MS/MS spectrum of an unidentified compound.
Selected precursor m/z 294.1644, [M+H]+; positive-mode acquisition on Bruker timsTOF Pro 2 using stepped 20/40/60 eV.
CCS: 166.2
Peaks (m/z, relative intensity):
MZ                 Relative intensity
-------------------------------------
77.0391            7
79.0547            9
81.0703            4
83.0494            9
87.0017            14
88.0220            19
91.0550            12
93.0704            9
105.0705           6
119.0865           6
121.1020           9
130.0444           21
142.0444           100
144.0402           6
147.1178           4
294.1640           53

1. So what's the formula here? C15H23N3OS
2. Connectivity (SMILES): CCc1nsc(N2CC3(CCC3)C2C2CCOCC2)n1
